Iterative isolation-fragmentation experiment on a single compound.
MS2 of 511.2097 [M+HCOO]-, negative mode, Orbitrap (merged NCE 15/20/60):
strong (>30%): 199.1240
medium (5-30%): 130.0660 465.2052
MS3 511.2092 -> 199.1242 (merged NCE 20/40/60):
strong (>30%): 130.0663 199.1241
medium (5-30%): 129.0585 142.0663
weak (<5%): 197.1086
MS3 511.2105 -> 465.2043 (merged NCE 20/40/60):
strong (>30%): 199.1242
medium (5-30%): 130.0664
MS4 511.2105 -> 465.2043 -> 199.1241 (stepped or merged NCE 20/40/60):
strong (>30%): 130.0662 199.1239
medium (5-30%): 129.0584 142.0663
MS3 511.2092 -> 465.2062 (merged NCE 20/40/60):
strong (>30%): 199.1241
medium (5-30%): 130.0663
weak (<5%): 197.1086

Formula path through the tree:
C28H27N6O4- -(C15H12N4O4)-> C13H15N2-
C28H27N6O4- -(CH2O2)-> C27H25N6O2- -(C14H10N4O2)-> C13H15N2-
{"formula": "C27H26N6O2", "smiles": "O=C(Nc1cccc(Cn2nc3ccccn3c2=O)c1)N1CCCC(c2cc3ccccc3[nH]2)C1"}
